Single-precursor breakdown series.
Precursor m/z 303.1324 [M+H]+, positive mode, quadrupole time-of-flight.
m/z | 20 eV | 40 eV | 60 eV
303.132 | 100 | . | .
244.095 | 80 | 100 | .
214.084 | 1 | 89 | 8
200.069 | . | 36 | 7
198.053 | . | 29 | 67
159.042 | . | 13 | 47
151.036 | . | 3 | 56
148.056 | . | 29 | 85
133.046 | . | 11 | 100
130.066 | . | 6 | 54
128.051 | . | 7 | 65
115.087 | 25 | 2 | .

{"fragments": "244.095 C12H13F3NO+; 214.084 C11H11F3N+; 200.069 C10H9F3N+; 198.053 C10H7F3N+; 159.042 C8H6F3+; 115.087 C5H11N2O+", "formula": "C14H17F3N2O2", "smiles": "CNC(=O)CN1CCOC(c2ccccc2C(F)(F)F)C1"}
